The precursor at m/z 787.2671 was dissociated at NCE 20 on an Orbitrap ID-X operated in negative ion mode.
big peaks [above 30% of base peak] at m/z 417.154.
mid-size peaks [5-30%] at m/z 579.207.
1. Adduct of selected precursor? [M+HCOO]-
2. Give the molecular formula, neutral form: C34H46O18
3. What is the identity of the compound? Liriodendrin
4. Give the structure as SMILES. COc1cc(C2OCC3C(c4cc(OC)c(OC5OC(CO)C(O)C(O)C5O)c(OC)c4)OCC23)cc(OC)c1OC1OC(CO)C(O)C(O)C1O
5. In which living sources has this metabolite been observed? Eleutherococcus senticosus, Viscum album, Kalopanax septemlobus, Sargentodoxa cuneata and 27 more
